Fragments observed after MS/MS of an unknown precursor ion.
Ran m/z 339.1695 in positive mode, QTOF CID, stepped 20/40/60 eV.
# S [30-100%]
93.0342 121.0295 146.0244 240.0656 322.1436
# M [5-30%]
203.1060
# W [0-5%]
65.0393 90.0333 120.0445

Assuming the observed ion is [M+H]+, M is 339.1695 - 1.0073 = 338.1622 Da.
For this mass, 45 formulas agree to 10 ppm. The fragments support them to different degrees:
C15H23ClN6O +0.1 ppm, 100%
C14H23N6O2P +0.6 ppm, 100%
C13H19FN8O2 +2.1 ppm, 100%
C20H22N2O3 -2.4 ppm, 100%
C13H22N8OS -4.4 ppm, 100%
Parsimony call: C20H22N2O3 (-2.4 ppm, RDBE 11) beats C15H23ClN6O, which covers the fragments equally but needs more heteroatom kinds.
Fragment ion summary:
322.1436 C20H20NO3+, loss of ammonia (H3N)
240.0656 C14H10NO3+, loss of C6H13N
146.0244 C8H4NO2+, loss of C12H19NO
121.0295 C7H5O2+, loss of C13H18N2O
93.0342 C6H5O+, loss of C14H18N2O2
Substructures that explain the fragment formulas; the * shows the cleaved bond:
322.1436 *C(=O)c1ccccc1NC(=O)c1cccc(OC2CCCCC2)c1
240.0656 *Oc1cccc(C(=O)Nc2ccccc2C(*)=O)c1
146.0244 *C(=O)Nc1ccccc1C(*)=O
121.0295 *Oc1cccc(C(*)=O)c1
Final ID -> O=C(N)c1ccccc1NC(=O)c1cccc(OC2CCCCC2)c1 | C20H22N2O3
